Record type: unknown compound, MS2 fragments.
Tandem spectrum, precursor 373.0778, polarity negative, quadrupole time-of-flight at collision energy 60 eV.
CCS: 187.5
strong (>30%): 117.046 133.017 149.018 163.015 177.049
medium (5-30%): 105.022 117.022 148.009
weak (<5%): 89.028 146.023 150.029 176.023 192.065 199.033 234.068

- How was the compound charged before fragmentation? [M-H]-
- To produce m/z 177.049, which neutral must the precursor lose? C8H5FN2O3
- Which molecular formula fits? C17H15FN4O3S
- Unsaturation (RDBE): 12
- What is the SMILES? CCn1c(SCC(=O)Nc2cc([N+](=O)[O-])ccc2F)nc2ccccc21
- Name: 2-[(1-ethyl-1H-1,3-benzodiazol-2-yl)sulfanyl]-N-(2-fluoro-5-nitrophenyl)acetamide
